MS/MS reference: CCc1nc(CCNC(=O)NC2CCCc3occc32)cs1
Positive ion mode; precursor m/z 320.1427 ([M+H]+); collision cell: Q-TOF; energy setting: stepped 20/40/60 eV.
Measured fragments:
121.0660 100
183.0597 34
140.0538 22
200.0861 22
157.0806 21
128.0540 11
103.0555 10
91.0555 10
77.0398 8
93.0711 7
85.0117 4
